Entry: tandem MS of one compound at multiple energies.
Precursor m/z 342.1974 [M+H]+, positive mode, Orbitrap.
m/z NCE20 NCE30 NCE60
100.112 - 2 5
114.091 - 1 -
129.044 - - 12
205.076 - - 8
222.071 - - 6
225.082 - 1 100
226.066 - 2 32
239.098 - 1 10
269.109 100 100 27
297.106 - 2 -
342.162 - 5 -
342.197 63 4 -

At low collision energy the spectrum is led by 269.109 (C16H14FN2O+); at high energy, 225.082 (C14H10FN2+) takes over.
Formula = C20H24FN3O
Smiles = CCN(CC)CCN1C(=O)c2ccccc2NC1c1cccc(F)c1
